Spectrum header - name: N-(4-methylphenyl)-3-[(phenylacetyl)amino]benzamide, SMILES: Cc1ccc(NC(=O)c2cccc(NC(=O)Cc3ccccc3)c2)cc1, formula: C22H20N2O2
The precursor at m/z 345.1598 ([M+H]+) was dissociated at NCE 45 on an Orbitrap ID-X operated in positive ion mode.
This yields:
# abundant [30-100%]
119.0486 [C8H7O+]
# less abundant [5-30%]
91.0537 [C7H7+],110.0595,135.0548 [C7H7N2O+],227.1177 [C14H15N2O+],327.1492 [C22H19N2O+]
# low abundance [0-5%]
109.0643,218.0479
